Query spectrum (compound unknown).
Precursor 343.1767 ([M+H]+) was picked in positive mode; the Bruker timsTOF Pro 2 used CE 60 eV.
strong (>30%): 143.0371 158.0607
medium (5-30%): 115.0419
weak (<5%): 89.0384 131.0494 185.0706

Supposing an [M+H]+ ion, M works out to 343.1767 - 1.0073 = 342.1694 Da.
formula_candidates=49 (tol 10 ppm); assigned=C18H22N4O3; error=+0.7 ppm; rdbe=10
Working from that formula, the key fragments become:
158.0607 C10H8NO+, loss of C8H15N3O2
115.0419 C8H5N+, loss of C10H18N3O3
Pieces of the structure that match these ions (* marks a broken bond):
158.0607 *c1cc2ccccc2c(OC)n1
Compound: COc1nc(C(=O)N2CCCN(CC(N)=O)CC2)cc2ccccc12; Formula: C18H22N4O3
